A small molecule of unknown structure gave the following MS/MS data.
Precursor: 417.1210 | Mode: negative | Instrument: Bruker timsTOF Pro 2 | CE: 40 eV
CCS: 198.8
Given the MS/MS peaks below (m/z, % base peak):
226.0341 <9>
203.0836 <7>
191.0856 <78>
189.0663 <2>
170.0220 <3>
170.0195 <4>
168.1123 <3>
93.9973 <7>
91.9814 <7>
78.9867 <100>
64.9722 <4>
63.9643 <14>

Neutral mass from [M-H]-: 417.1210 + 1.0073 = 418.1283 Da.
formula_candidates=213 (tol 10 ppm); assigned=C17H21F3N4O3S; error=-0.9 ppm; rdbe=8
Interpreting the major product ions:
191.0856 C7H15N2O2S-, loss of C10H5F3N2O
168.1123 C8H14N3O-, loss of C9H6F3NO2S
93.9973 CH4NO2S-, loss of C16H16F3N3O
91.9814 CH2NO2S-, loss of C16H18F3N3O
78.9867 CH3O2S-, loss of C16H17F3N4O
64.9722 HO2S-, loss of C17H19F3N4O
63.9643 O2S-, loss of C17H20F3N4O
Annotation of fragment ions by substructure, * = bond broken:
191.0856 *N1CCCCC1CNS(C)(=O)=O
168.1123 *c1noc(CN2CCCCC2*)n1
93.9973 *NS(C)(=O)=O
91.9814 *NS(C)(=O)=O
The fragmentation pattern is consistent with CS(=O)(=O)NCC1CCCCN1Cc1nc(-c2cccc(C(F)(F)F)c2)no1, formula C17H21F3N4O3S.
